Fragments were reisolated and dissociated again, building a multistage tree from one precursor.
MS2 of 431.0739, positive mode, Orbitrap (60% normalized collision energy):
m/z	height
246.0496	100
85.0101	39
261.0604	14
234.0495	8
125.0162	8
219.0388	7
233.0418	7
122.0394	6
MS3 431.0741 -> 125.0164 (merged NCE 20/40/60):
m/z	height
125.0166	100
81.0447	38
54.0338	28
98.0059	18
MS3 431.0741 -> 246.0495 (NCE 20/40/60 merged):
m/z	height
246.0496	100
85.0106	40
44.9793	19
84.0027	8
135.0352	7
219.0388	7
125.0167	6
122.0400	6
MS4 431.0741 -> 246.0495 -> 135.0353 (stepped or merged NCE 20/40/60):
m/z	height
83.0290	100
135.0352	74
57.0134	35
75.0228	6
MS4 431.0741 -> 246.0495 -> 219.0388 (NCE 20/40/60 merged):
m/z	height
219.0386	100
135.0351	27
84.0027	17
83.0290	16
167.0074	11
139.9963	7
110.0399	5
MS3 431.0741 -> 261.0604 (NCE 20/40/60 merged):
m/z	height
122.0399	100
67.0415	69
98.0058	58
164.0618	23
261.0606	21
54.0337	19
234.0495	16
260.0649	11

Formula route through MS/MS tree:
C20H17ClFN4O2S+ -(C8H8ClNO2)-> C12H9FN3S+ -(CHN)-> C11H8FN2S+
C20H17ClFN4O2S+ -(C8H7ClO2)-> C12H10FN4S+
Ionized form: [M+H]+. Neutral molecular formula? C20H16ClFN4O2S. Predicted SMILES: O=C(COc1ccc(Cl)cc1)NCCc1csc2nc(-c3ccc(F)cc3)nn12.
